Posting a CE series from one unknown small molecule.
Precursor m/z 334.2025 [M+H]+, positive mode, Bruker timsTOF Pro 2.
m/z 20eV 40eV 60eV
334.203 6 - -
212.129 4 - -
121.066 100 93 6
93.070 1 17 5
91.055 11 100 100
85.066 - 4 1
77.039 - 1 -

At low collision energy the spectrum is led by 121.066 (C8H9O+); at high energy, 91.055 (C7H7+) takes over.
{"formula": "C19H27NO4", "smiles": "COc1ccccc1COC1CCN(C(=O)C2OCCC2C)CC1"}
